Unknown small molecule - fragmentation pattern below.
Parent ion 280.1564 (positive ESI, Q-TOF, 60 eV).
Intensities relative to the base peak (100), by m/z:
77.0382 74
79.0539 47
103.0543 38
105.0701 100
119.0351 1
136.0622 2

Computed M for [M+H]+: 280.1564 - 1.0073 = 279.1491
Considering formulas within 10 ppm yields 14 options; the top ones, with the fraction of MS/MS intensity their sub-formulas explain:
C13H18FN5O -1.5 ppm, 100%
C16H17N5 +2.6 ppm, 100%
C15H22ClN3 -3.9 ppm, 99%
C15H21NO4 +7.4 ppm, 100%
C13H21N5S -9.5 ppm, 100%
Equal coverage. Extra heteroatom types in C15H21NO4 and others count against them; C16H17N5 stands (+2.6 ppm, RDBE 11).
Proposed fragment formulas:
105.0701 C8H9+, loss of C8H9N5
103.0543 C8H7+, loss of C8H11N5
79.0539 C6H7+, loss of C10H11N5
77.0382 C6H5+, loss of C10H13N5; phenyl
We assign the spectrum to 9-cyclopropyl-N-[(2-methylphenyl)methyl]-9H-purin-6-amine, formula C16H17N5, SMILES Cc1ccccc1CNc1ncnc2c1ncn2C1CC1.
